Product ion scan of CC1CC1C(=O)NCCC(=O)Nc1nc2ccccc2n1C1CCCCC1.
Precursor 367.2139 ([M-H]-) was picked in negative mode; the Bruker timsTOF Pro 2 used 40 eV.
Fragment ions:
Dominant [>30%] at m/z 98.0615 [C5H8NO-]; 132.0567 [C7H6N3-]; 186.0672 [C10H8N3O-]; 214.1347 [C13H16N3-]; 268.1449 [C16H18N3O-].
Intermediate [5-30%] at m/z 174.0674 [C9H8N3O-]; 256.1455 [C15H18N3O-]; 367.2142 [C21H27N4O2-].
Minor [<5%] at m/z 131.0489; 158.0359 [C8H4N3O-].
Collision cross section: 199.1
